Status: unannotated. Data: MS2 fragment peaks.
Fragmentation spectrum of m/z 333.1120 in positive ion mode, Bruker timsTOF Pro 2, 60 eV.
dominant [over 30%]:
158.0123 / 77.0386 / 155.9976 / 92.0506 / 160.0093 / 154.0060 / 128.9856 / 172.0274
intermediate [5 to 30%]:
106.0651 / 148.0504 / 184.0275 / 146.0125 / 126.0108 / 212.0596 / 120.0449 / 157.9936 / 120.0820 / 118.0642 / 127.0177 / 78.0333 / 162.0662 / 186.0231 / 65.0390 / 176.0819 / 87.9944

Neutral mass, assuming [M+H]+: 333.1120 - 1.0073 = 332.1047 Da.
formula_candidates=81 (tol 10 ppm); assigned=C16H17ClN4O2; error=+2.2 ppm; rdbe=10
My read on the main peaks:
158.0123 C5H5ClN3O+, loss of C11H13NO
155.9976 C5H3ClN3O+, loss of C11H15NO
128.9856 C4H2ClN2O+, loss of C12H16N2O
92.0506 C6H6N+, loss of C10H12ClN3O2
77.0386 C6H5+, loss of C10H13ClN4O2; phenyl
Answer: C16H17ClN4O2, O=C(Nc1ccccc1)C1CCN(c2cn[nH]c(=O)c2Cl)CC1
